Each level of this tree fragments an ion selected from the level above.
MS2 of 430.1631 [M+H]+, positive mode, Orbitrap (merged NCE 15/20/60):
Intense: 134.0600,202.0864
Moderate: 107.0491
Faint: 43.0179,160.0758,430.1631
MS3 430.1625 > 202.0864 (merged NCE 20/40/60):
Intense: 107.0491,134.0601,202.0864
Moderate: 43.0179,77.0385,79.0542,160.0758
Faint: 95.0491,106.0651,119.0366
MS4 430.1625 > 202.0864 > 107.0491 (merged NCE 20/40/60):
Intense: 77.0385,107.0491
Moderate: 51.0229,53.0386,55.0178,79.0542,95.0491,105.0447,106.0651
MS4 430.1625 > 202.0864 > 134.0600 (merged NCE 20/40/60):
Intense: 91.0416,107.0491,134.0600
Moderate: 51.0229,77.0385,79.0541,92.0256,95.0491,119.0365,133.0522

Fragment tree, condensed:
C22H20N7O3+ -(C10H8N6O)-> C12H12NO2+ -(C5H5NO)-> C7H7O+
{"formula": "C22H19N7O3", "class": "Azoles / Oxazoles", "smiles": "COc1ccccc1-c1nc(Cn2nnc(-c3nc(-c4ccccn4)no3)c2C)c(C)o1"}
